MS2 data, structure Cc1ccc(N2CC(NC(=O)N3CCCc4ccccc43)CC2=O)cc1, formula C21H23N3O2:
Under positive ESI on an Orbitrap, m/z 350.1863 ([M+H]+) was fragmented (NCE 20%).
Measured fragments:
30-100% at m/z 174.0912 / 177.1022.
5-30% at m/z 134.0962 / 160.0755 / 350.1859.
